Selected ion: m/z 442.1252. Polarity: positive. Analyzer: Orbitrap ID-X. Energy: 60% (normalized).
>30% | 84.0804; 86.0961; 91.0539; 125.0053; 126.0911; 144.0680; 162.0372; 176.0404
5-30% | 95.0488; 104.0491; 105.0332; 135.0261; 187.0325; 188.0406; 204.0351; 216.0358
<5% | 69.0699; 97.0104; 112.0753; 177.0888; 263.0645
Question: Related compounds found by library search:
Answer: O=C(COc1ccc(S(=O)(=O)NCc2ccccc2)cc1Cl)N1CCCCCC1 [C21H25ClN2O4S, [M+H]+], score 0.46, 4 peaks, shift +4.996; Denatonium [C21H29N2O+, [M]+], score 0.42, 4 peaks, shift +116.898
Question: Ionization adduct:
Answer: [M+H]+
Question: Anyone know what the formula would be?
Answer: C22H23N3O3S2
Question: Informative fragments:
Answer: 84.0804 = tetrahydropyridinium (piperidine type)
Question: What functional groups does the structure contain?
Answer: amide; sulfone; thioether; benzene ring; piperidine; imidazole
Question: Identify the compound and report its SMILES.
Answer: C1CCCN(C(=O)CSc2nc(-c3ccccc3)[nH]c2S(=O)(=O)c2ccccc2)C1
